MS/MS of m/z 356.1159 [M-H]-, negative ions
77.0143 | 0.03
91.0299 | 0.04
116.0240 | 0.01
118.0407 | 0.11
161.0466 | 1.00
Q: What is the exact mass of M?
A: 357.1226
Q: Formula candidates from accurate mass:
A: C20H15N5O2 (+1.7 ppm), C13H25Cl2N3O4 (+2.7 ppm), C15H15F4N5O (+5.3 ppm), C12H20ClN9S (-5.4 ppm), C15H13F2N9 (-8.5 ppm); 73 CHNOPSFCl formulas within 10 ppm
Q: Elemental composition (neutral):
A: C20H15N5O2
Q: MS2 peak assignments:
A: 161.0466 C7H5N4O-, 118.0407 C6H4N3-
Q: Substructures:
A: amide, benzene ring, pyrazole, pyrimidine
Q: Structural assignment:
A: NC(=O)c1cnn2c(C(=O)Nc3ccccc3-c3ccccc3)ccnc12
Q: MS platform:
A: Bruker timsTOF Pro 2
Q: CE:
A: 40 eV
Q: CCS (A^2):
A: 186.9
